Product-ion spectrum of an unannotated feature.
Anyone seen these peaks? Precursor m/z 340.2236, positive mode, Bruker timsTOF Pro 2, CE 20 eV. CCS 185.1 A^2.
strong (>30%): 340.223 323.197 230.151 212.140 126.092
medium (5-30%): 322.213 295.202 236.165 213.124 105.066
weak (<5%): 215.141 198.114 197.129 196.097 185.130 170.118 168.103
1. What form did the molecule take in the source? [M+H]+
2. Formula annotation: C17H29N3O4
3. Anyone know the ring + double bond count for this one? 5
4. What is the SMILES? NC(=O)C(O)CNC(=O)C1CCC(NC(=O)CC2CCCC2)CC1
